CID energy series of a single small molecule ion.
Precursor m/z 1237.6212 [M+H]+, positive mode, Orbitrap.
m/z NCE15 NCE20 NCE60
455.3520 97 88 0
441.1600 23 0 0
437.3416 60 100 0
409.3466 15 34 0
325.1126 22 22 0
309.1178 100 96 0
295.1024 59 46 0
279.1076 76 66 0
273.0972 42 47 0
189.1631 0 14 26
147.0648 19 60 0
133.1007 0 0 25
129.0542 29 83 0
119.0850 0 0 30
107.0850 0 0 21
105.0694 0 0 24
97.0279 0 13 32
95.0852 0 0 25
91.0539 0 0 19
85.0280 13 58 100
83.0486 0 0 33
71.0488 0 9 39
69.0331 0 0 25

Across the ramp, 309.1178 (C12H21O9+) is the base peak at the low end and 85.0280 (C4H5O2+) at the high end.
Formula:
C59H96O27
Which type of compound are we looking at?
Lipids and lipid-like molecules > Prenol lipids
Which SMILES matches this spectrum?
CC1OC(OCC2OC(OCC3OC(OC(=O)C45CCC(C)(C)CC4C4=CCC6C7(C)CCC(OC8OCC(O)C(O)C8OC8OC(CO)C(O)C(O)C8O)C(C)(CO)C7CCC6(C)C4(C)CC5)C(O)C(O)C3O)C(O)C(O)C2O)C(O)C(O)C1O
Name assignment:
Cauloside F
Family-level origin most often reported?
Ranunculaceae
